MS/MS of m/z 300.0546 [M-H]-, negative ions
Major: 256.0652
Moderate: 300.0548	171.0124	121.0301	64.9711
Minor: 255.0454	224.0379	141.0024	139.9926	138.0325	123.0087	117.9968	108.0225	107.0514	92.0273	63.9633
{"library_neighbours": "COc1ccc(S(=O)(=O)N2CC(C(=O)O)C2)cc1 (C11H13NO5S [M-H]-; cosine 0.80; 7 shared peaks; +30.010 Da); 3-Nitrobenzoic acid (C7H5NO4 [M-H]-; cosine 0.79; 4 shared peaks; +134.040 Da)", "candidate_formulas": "C12H15NO6S (-0.4 ppm), C9H16FNO7S (-4.2 ppm), C7H17Cl2N7S (-8.1 ppm), C11H18Cl2FNO3 (-9.6 ppm); 48 CHNOPSFCl formulas within 10 ppm", "formula": "C12H15NO6S", "fragments": "256.0652 C11H14NO4S-, 171.0124 C7H7O3S-, 121.0301 C7H5O2-, 92.0273 C6H4O-, 64.9711 HO2S-, 63.9633 O2S-", "neutral_losses": "CO2 (carbon dioxide) to 256.0652", "smiles": "COc1ccc(S(=O)(=O)N2CC(C(=O)O)C2)c(OC)c1", "instrument": "Bruker timsTOF Pro 2", "collision_energy": "20/40/60 eV combined", "ccs": "164.3"}
